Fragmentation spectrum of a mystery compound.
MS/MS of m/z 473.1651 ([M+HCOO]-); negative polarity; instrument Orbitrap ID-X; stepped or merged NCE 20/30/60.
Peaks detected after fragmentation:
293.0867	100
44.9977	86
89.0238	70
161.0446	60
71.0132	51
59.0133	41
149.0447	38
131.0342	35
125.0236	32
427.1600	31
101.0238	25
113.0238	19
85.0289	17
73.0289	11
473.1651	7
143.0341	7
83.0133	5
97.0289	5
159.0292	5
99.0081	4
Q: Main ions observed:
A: 293.0867 C11H17O9-, 161.0446 C6H9O5-, 149.0447 C5H9O5-, 131.0342 C5H7O4-, 89.0238 C3H5O3-, 71.0132 C3H3O2-, 59.0133 C2H3O2-, 44.9977 CHO2-
Q: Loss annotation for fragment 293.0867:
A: C10H12O3
Q: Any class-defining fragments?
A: 113.0238 = hexuronic-acid or hexose ring fragment, 59.0133 = acetate or sugar cross-ring ion
Q: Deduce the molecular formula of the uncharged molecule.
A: C20H28O10
Q: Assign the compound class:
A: Fatty Acyls / Fatty acyl glycosides
Q: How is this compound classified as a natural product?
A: Shikimates and Phenylpropanoids; Phenylpropanoids (C6-C3)
Q: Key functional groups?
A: alcohol, glycoside, benzene ring
Q: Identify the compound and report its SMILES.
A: OCC1OC(OCC2OC(OCC=Cc3ccccc3)C(O)C(O)C2O)C(O)C1O
Q: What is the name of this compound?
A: Rosarin
